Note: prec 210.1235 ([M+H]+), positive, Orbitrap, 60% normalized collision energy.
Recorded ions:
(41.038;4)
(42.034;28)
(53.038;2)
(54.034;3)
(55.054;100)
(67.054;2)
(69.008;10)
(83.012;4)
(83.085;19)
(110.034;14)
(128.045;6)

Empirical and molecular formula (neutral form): C10H15N3O2. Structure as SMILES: n1nc(C(=O)O)c(C)n1CC1CCCC1.
